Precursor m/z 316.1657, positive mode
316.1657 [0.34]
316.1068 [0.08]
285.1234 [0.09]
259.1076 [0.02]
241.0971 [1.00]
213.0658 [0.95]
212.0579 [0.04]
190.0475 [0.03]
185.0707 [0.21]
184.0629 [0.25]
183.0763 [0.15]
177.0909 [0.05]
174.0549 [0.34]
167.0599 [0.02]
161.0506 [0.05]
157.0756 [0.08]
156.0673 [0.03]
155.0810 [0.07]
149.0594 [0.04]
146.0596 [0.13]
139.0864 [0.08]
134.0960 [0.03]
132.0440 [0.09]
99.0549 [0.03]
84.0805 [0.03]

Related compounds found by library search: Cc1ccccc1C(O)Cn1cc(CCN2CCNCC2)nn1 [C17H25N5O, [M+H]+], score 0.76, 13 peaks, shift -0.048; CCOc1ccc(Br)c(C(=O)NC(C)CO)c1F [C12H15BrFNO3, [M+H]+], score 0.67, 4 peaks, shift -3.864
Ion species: [M+H]+
Neutral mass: 315.1583
Top-ranked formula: C17H21N3O3
Fragmentation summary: 285.1234 C16H17N2O3+, 241.0971 C14H13N2O2+, 213.0658 C12H9N2O2+, 185.0707 C11H9N2O+, 184.0629 C11H8N2O+, 157.0756 C10H9N2+, 146.0596 C9H8NO+, 139.0864 C7H11N2O+
Structure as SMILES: CCOc1ccc(Nc2ncccc2C(=O)NCC(C)O)cc1
Instrument: Orbitrap ID-X
CE: stepped or merged NCE 20/30/60
